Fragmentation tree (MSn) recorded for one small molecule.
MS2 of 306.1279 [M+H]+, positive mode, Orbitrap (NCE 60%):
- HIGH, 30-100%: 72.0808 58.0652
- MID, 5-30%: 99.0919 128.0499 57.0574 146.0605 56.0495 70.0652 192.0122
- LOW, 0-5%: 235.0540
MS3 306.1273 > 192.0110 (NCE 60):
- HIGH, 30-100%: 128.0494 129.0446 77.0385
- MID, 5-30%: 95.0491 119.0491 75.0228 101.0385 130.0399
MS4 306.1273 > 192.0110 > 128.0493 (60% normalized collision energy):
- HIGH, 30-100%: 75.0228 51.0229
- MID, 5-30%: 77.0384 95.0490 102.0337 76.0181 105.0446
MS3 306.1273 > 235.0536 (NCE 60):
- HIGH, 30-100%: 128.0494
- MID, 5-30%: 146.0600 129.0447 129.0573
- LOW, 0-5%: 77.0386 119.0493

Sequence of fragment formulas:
C15H20N3O2S+ -(C6H14N2)-> C9H6NO2S+ -(O2S)-> C9H6N+
C15H20N3O2S+ -(C4H9N)-> C11H11N2O2S+
formula: C15H19N3O2S
smiles: CCN1CCN(S(=O)(=O)c2cccc3cccnc23)CC1
